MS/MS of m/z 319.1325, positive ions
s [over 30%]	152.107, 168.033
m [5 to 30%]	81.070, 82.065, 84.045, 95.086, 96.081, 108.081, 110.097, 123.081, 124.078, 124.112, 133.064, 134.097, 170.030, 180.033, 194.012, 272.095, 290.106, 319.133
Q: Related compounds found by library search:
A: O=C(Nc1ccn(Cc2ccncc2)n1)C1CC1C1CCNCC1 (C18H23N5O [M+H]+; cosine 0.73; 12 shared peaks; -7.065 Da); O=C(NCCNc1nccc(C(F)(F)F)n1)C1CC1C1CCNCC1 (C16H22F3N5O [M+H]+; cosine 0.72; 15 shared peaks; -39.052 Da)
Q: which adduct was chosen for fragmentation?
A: [M+H]+
Q: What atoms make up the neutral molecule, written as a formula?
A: C16H19ClN4O
Q: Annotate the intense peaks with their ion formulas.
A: 168.033 C7H7ClN3+; 152.107 C9H14NO+; 95.086 C7H11+
Q: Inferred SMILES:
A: O=C(Nc1n[nH]c2c(Cl)cccc12)C1CC1C1CCNCC1
Q: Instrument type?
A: Bruker timsTOF Pro 2
Q: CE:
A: 40 eV
Q: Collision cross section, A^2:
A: 179.3
